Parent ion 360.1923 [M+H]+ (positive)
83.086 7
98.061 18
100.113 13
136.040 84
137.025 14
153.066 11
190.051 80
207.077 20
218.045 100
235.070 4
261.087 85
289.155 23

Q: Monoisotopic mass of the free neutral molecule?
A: 359.1845
Q: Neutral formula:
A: C19H25N3O4
Q: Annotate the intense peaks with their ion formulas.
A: 261.087 C13H13N2O4+; 218.045 C11H8NO4+; 136.040 C7H6NO2+
Q: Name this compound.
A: N-[4-(cyclohexylcarbamoyl)-3-hydroxyphenyl]-1-methyl-5-oxopyrrolidine-3-carboxamide
Q: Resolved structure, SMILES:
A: C(=O)(Nc1ccc(C(=O)NC2CCCCC2)c(O)c1)C1CC(=O)N(C)C1
Q: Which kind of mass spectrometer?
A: Bruker timsTOF Pro 2
Q: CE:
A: 40 eV
Q: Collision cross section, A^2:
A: 199.6
